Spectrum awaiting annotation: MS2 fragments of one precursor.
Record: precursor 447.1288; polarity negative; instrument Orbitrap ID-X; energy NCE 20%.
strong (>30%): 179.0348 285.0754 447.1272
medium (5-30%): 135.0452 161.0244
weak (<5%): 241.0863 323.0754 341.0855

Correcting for [M-H]-, the parent compound comes out at 447.1288 + 1.0073 = 448.1361 Da.
Exam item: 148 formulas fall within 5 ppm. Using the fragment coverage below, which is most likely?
C16H25N4O9P +0.4 ppm, 100%
C21H19F3N4O4 +0.5 ppm, 100%
C19H16N10O4 +1.1 ppm, 100%
C23H25FO6S +1.1 ppm, 100%
C22H24O10 -1.9 ppm, 100%
Fragment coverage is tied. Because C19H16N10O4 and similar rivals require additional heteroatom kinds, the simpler C22H24O10 is chosen (-1.9 ppm; RDBE 11).
Explained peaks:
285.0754 C16H13O5-, loss of an anhydrohexose (C6H10O5)
179.0348 C9H7O4-, loss of C13H16O6; caffeate
161.0244 C9H5O3-, loss of C13H18O7
135.0452 C8H7O2-, loss of C14H16O8
The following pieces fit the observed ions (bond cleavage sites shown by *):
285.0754 *Oc1ccccc1COC(=O)C=Cc1ccc(O)c(O)c1
179.0348 *OC(=O)C=Cc1ccc(O)c(O)c1
161.0244 *C(=O)C=Cc1ccc(O)c(O)c1
135.0452 *C=Cc1ccc(O)c(O)c1
Classify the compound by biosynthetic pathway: Shikimates and Phenylpropanoids; Phenylpropanoids (C6-C3)
These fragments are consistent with populoside, C22H24O10 (O=C(C=Cc1ccc(O)c(O)c1)OCc1ccccc1OC1OC(CO)C(O)C(O)C1O).
